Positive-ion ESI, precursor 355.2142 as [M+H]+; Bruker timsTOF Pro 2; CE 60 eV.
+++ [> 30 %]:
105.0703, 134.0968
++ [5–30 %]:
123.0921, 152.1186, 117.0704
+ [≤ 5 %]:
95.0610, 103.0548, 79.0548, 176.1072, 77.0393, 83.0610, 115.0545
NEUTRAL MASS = 354.2056
PRECURSOR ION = C20H27N4O2+
FRAGMENTS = 152.1186 C8H14N3+, 134.0968 C9H12N+, 123.0921 C7H11N2+, 117.0704 C9H9+, 105.0703 C8H9+, 103.0548 C8H7+, 95.0610 C5H7N2+, 79.0548 C6H7+
DIAGNOSTIC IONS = 77.0393 = phenyl
FORMULA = C20H26N4O2
RDBE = 10
GROUPS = amide, benzene ring, pyrrolidine, imidazole
SMILES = CC(=O)N(CCc1ccccc1)CC(=O)N1CCC(c2nccn2C)C1
